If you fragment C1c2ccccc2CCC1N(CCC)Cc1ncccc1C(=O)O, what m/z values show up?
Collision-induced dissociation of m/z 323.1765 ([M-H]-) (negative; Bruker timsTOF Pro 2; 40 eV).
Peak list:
**tall (> 30 %)** 78.036 [C5H4N-],147.093 [C9H11N2-]
**medium (5–30 %)** 92.050 [C6H6N-],107.062 [C6H7N2-]
**short (≤ 5 %)** 119.059,149.111 [C9H13N2-]
CCS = 182.6
